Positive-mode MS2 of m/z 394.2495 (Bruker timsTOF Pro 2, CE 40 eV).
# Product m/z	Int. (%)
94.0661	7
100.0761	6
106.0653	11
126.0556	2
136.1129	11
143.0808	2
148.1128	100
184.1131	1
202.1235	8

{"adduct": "[M+H]+", "formula": "C24H31N3O2", "groups": "aniline nitrogen; urea; benzene ring; piperidine", "smiles": "CCCNc1ccc(CNC(=O)N2CCCC3OC(c4ccccc4)CC32)cc1"}
